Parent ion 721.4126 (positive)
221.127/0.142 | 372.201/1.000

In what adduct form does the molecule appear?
[2M+Na]+
Top-ranked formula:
C17H27N5O3
Precursor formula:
C34H54N10NaO6+
Fragment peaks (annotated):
372.201 C17H27N5NaO3+, 221.127 C10H18N2NaO2+
Any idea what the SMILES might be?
O=C(NCCCn1cccn1)N1CCC(C(=O)N2CCOCC2)CC1
Compound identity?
4-(morpholine-4-carbonyl)-N-[3-(1H-pyrazol-1-yl)propyl]piperidine-1-carboxamide
Instrument:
Bruker timsTOF Pro 2
Collision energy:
60 eV
CCS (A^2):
261.6
